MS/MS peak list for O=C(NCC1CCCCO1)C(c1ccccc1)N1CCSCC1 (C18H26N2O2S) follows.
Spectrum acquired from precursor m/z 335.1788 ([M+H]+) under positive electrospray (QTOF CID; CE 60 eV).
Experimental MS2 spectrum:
79.055	7
81.071	13
91.055	76
97.066	14
103.056	7
105.071	19
106.065	7
109.011	11
118.066	11
136.022	77
164.053	100
192.085	63
